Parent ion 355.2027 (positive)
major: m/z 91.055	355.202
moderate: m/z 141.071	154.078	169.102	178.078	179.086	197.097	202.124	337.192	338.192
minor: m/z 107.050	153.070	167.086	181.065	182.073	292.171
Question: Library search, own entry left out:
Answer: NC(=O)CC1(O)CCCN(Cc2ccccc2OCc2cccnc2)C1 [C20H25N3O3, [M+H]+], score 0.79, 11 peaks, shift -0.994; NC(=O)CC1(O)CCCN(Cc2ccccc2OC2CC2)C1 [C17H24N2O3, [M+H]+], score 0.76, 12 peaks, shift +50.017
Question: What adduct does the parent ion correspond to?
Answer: [M+H]+
Question: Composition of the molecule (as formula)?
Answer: C21H26N2O3
Question: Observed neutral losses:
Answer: H2O (water) to 337.192
Question: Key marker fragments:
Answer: 91.055 = benzyl/tropylium
Question: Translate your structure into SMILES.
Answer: NC(=O)CC1(O)CCCN(Cc2cccc(OCc3ccccc3)c2)C1
Question: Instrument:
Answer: Bruker timsTOF Pro 2
Question: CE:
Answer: 20/40/60 eV combined
Question: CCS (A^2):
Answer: 186.2
